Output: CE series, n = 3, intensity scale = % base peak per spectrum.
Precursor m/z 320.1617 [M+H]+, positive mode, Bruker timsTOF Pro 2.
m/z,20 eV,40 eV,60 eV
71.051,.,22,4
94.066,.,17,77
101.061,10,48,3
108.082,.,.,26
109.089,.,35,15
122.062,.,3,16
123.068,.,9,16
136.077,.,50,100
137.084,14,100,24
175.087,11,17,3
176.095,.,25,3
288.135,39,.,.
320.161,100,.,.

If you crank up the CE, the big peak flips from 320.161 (C16H22N3O4+) to 136.077 (C8H10NO+).
- List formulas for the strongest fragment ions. 288.135 C15H18N3O3+; 176.095 C10H12N2O+; 175.087 C10H11N2O+; 137.084 C8H11NO+; 136.077 C8H10NO+; 123.068 C7H9NO+; 122.062 C7H8NO+; 109.089 C7H11N+
- Formula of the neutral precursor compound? C16H21N3O4
- Give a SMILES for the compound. COC1(c2nnc(COc3cccc(N(C)C)c3)o2)CCOC1
